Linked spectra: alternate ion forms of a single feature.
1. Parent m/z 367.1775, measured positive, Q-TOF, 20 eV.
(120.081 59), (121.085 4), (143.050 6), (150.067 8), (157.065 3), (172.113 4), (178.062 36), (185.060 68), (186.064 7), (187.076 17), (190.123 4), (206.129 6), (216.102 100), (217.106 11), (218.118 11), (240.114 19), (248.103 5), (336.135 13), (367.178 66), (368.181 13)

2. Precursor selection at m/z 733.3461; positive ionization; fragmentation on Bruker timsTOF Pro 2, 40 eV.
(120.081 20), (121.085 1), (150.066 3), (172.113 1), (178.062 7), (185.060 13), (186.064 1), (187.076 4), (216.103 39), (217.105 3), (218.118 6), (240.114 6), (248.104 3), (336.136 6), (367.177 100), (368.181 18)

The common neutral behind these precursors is 366.1702 from 367.1775 as [M+H]+, 366.1694 from 733.3461 as [2M+H]+.
formula	C20H22N4O3
fragments	from the [M+H]+ precursor, 240.114 C14H14N3O+; 216.102 C13H14NO2+; 185.060 C12H9O2+; 178.062 C8H8N3O2+; 120.081 C8H10N+
smiles	C1(c2ccccc2)C(C(=O)N2CCc3nc[nH]c(=O)c3C2)CCC(=O)N1C
